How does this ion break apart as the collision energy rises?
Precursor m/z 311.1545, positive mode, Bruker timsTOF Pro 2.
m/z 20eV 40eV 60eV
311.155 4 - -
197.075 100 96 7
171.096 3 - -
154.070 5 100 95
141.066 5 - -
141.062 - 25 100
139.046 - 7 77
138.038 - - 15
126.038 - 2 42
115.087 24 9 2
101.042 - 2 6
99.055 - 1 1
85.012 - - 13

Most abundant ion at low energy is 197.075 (C9H13N2OS+); at high energy it is 141.062 (C7H11NS+).
Ion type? [M+H]+
What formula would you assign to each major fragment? 197.075 C9H13N2OS+, 154.070 C8H12NS+, 141.062 C7H11NS+, 139.046 C7H9NS+, 138.038 C7H8NS+, 126.038 C6H8NS+, 115.087 C5H11N2O+
What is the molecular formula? C14H22N4O2S
Structure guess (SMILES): s1c(CCNC(=O)N2CC(NC(C)=O)C2)nc(CC)c1C
